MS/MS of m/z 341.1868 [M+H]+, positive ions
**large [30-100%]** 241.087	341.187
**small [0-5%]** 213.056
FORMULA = C20H24N2O3
FRAGMENTS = 241.087 C15H13O3+; 213.056 C13H9O3+
SMILES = CCOc1ccccc1Oc1ccccc1C(=O)N1CCC(CN)C1
INSTRUMENT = Bruker timsTOF Pro 2
COLLISION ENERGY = 20 eV
CCS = 179.5
